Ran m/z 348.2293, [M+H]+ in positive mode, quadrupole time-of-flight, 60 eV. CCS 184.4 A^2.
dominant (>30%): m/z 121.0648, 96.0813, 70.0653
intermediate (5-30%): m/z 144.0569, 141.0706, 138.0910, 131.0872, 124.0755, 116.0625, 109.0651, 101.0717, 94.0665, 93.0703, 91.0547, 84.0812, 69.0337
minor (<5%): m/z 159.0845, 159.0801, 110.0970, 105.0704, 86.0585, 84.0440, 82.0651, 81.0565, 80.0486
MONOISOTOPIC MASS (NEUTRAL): 347.2209. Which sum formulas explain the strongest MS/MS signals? 121.0648 C8H9O+, 96.0813 C6H10N+, 91.0547 C7H7+, 70.0653 C4H8N+, 69.0337 C4H5O+. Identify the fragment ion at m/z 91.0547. C7H7+. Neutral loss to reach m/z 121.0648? C11H21N3O2. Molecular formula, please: C19H29N3O3. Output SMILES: CNC(=O)CN1CCC(NC(=O)CCCOc2cccc(C)c2)CC1.
